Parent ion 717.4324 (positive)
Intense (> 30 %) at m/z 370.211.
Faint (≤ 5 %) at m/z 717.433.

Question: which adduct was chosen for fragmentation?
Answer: [2M+Na]+
Question: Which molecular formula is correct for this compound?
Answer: C19H29N3O3
Question: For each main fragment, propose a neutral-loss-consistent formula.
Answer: 370.211 C19H29N3NaO3+
Question: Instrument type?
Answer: Bruker timsTOF Pro 2
Question: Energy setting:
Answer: 20 eV
Question: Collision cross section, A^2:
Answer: 275.3
